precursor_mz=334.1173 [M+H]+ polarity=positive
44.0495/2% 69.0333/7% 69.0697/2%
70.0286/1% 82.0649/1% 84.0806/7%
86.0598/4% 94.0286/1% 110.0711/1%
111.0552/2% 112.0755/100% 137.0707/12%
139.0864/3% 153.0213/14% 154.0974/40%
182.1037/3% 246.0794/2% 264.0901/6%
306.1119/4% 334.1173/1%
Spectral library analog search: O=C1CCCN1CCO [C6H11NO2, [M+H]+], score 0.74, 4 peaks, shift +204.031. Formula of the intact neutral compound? C14H16ClN7O. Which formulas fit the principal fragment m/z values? 264.0901 C13H15ClN3O+; 153.0213 C7H6ClN2+; 112.0755 C6H10NO+; 84.0806 C5H10N+; 69.0333 C4H5O+. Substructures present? amide; benzene ring; imidazole; aryl chloride. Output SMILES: O=C(CCCn1cnnn1)NCCn1cnc2cc(Cl)ccc21. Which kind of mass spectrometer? Orbitrap ID-X. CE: NCE 30%.
